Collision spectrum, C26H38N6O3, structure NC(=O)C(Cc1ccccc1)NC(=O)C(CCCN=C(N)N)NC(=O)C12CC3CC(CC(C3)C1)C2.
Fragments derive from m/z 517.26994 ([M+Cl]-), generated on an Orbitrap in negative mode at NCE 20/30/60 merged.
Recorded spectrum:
178.12294	4	C11H16NO-
242.12886	9	C14H16N3O-
259.15537	5	C14H19N4O-
272.13895	6	C15H18N3O2-
292.20193	20	C16H26N3O2-
330.20511	5
334.22348	4	C17H28N5O2-
421.25973	11	C25H33N4O2-
439.26916	5
463.28091	14	C26H35N6O2-
481.29109	100	C26H37N6O3-
517.26758	41
